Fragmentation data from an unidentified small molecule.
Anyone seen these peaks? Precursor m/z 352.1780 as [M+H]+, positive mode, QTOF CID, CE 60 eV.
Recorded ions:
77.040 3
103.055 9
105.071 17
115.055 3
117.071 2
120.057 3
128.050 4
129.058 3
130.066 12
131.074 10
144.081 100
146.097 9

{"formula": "C19H21N5O2", "smiles": "Cc1oc(-c2cnn(C)c2)nc1C(=O)NC1CN(C)Cc2ccccc21"}
